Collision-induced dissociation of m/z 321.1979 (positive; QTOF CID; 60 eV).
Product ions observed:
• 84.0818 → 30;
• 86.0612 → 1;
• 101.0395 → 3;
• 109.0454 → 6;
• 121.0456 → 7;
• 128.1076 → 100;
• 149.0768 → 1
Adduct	[M+H]+
Formula	C18H25FN2O2
Groups	amide, tertiary amine, benzene ring, morpholine, aryl fluoride
Smiles	CC(C)(C(=O)NCC1(c2ccc(F)cc2)CC1)N1CCOCC1
Name	N-{[1-(4-fluorophenyl)cyclopropyl]methyl}-2-methyl-2-(morpholin-4-yl)propanamide
